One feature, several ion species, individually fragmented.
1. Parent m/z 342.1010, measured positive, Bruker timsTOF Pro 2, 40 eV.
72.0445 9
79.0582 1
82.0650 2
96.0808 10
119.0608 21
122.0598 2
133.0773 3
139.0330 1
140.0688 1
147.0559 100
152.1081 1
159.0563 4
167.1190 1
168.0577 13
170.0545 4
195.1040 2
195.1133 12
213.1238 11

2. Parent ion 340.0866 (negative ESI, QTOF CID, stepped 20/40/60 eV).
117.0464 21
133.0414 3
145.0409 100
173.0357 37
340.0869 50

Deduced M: 341.0937 from 342.1010 as [M+H]+, 341.0939 from 340.0866 as [M-H]-.
Which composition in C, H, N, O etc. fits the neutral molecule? C18H16ClN3O2. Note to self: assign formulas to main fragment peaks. from the [M-H]- precursor, 173.0357 C9H5N2O2-, 145.0409 C8H5N2O-, 133.0414 C7H5N2O-, 117.0464 C7H5N2-. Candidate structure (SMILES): O=C(Cn1c(=O)[nH]c2ccccc21)N1CCc2ccc(Cl)cc2C1.
